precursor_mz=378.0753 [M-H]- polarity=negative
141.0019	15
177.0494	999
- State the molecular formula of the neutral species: C17H18FN3O2S2
- Elemental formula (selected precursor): C17H17FN3O2S2-
- Double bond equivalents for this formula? 10
- In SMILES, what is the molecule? Cc1nn(CCNS(=O)(=O)c2ccccc2F)c(C)c1-c1cccs1
- Instrument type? Orbitrap ID-X
- Energy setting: 45% (normalized)
